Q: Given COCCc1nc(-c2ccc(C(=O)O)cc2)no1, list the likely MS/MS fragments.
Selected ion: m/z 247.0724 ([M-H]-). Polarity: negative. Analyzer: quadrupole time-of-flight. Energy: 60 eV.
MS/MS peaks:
No.	Product m/z	I	label
1	95.0239	78
2	102.0361	3
3	116.0393	11	C7H4N2-
4	127.0510	100	C5H7N2O2-
CCS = 178.1
